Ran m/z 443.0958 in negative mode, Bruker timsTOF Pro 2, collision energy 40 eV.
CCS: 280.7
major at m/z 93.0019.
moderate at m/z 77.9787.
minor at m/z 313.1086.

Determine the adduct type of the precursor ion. [M+Cl]-
Formula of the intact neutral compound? C18H21FN4O4S
Top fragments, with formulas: 93.0019 C2H5O2S-, 77.9787 CH2O2S-
Connectivity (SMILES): CN1C(=O)CC(CNC(=O)CS(C)(=O)=O)C1c1cnn(-c2ccc(F)cc2)c1
